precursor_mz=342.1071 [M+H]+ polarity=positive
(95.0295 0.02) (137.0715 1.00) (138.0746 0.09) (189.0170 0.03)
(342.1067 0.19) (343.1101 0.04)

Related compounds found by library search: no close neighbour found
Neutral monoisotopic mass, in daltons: 341.0987
Empirical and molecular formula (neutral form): C15H14F3N3O3
Annotated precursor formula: C15H15F3N3O3+
Q: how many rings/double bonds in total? 9
Functional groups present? amide; benzene ring; pyrazole; trifluoromethyl
Inferred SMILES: FC(F)(F)Oc1cccc(C(=O)NCc2cc3n(n2)CCCO3)c1
Known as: N-({5H,6H,7H-pyrazolo[3,2-b][1,3]oxazin-2-yl}methyl)-3-(trifluoromethoxy)benzamide
Which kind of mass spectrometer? Bruker timsTOF Pro 2
CE: stepped 20/40/60 eV
CCS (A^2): 178.4
